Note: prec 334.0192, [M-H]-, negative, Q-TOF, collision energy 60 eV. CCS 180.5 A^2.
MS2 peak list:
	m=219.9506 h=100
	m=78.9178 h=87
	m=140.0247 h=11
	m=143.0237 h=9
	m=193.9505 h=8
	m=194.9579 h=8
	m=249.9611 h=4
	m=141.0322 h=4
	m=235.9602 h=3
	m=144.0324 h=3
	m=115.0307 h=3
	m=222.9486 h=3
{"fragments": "249.9611 C9H5BrN3O-, 235.9602 C9H5BrN2O-, 219.9506 C8H3BrN3-, 194.9579 C7H4BrN2-, 193.9505 C7H3BrN2-, 144.0324 C8H4N2O-, 140.0247 C8H2N3-, 78.9178 Br-", "formula": "C14H14BrN3O2", "smiles": "O=C(c1c[nH]c2ncc(Br)cc12)N1CCOCC12CC2"}
